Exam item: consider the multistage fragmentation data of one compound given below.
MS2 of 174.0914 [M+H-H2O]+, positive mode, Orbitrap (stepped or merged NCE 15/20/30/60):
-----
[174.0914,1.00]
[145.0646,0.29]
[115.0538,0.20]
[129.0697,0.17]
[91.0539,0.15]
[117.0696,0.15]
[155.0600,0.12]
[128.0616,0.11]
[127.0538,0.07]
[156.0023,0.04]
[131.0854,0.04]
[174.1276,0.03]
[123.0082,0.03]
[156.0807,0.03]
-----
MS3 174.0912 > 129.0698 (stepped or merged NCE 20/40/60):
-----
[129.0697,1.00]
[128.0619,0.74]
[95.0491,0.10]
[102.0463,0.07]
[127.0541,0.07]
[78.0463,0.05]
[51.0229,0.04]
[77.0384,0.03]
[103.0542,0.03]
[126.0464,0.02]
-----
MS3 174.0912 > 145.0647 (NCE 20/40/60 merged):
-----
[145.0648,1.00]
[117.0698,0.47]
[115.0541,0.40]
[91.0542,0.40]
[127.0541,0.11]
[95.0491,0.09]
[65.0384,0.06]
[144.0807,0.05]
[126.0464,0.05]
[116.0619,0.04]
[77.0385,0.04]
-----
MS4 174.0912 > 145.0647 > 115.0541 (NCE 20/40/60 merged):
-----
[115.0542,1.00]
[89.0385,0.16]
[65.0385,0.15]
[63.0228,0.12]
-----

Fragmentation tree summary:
C11H12NO+ -(CH3NO)-> C10H9+
C11H12NO+ -(CH3N)-> C10H9O+ -(CH2O)-> C9H7+
1. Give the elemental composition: C11H13NO2
2. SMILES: O=C(O)C1CNCC1c1ccccc1
